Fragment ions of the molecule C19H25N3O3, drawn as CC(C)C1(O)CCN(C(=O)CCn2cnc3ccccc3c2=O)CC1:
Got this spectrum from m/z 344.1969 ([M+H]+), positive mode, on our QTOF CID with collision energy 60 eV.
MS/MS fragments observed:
70.066 / 6 [C4H8N+]
81.071 / 3 [C6H9+]
84.081 / 8 [C5H10N+]
88.040 / 5
97.102 / 5 [C7H13+]
100.040 / 2
104.050 / 4
109.101 / 7 [C8H13+]
124.076 / 3 [C7H10NO+]
126.129 / 21 [C8H16N+]
128.071 / 2 [C6H10NO2+]
129.045 / 3 [C8H5N2+]
130.029 / 3 [C8H4NO+]
147.056 / 100 [C8H7N2O+]
180.140 / 2 [C11H18NO+]
198.150 / 16 [C11H20NO2+]
201.067 / 5 [C11H9N2O2+]
Ion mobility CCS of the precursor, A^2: 187.2
